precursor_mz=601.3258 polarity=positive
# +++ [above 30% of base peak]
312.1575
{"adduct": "[2M+Na]+", "neutral_mass": "289.1678", "formula": "C17H23NO3", "precursor_ion": "C34H46N2NaO6+", "fragments": "312.1575 C17H23NNaO3+", "instrument": "Bruker timsTOF Pro 2", "collision_energy": "40 eV", "ccs": "252.2"}
